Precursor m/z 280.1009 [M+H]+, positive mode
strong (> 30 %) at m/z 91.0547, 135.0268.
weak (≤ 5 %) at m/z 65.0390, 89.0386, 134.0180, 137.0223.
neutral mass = 279.0929
candidate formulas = C9H12F3N5O2 (-2.5 ppm), C14H17NO3S (+2.5 ppm), C10H16F2N3O2P (-4.3 ppm), C13H20Cl2FN (-7.4 ppm), C6H16ClF2N5O3 (+9.5 ppm); 24 CHNOPSFCl formulas within 10 ppm
formula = C14H17NO3S
fragments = 135.0268 C8H7S+; 134.0180 C8H6S+; 91.0547 C7H7+
diagnostic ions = 91.0547 = benzyl/tropylium
smiles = CCCN(CC(=O)O)C(=O)C1CSc2ccccc21
instrument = Bruker timsTOF Pro 2
collision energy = 60 eV
ccs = 159.5
